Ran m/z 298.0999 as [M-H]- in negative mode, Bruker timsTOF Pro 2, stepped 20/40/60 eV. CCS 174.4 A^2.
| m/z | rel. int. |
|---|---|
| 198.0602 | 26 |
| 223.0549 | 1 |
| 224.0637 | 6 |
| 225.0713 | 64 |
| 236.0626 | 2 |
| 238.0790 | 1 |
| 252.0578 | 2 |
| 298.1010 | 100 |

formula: C16H14FN3O2
groups: amide; methoxy; benzene ring; imidazole; aryl fluoride
smiles: COCC(=O)Nc1ccc(-c2nc3cc(F)ccc3[nH]2)cc1
